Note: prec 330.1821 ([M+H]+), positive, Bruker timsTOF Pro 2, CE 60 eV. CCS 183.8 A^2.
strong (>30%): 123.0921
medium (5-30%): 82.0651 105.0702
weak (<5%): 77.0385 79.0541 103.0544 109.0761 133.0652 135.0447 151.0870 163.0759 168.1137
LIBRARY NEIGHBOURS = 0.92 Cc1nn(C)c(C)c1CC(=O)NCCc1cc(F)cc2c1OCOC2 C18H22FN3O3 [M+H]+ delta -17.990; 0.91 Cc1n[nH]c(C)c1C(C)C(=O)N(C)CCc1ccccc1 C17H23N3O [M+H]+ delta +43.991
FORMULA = C18H23N3O3
SMILES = Cc1nn(C)c(C)c1CC(=O)NC(C)(C)c1ccc2c(c1)OCO2
NAME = N-[2-(1,3-dioxaindan-5-yl)propan-2-yl]-2-(1,3,5-trimethyl-1H-pyrazol-4-yl)acetamide
